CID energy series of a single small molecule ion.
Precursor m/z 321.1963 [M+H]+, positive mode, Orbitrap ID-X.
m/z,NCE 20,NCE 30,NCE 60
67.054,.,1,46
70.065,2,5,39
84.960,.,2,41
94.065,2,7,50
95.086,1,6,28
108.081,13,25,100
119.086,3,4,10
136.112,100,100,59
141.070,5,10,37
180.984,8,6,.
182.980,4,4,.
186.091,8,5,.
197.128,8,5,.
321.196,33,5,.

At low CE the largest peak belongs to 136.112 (C9H14N+); by high CE, 108.081 (C7H10N+) is largest.
Q: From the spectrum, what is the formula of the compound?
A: C21H24N2O
Q: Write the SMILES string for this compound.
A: CC(=NNC(=O)Cc1cccc2ccccc12)C1CC2CCC1C2
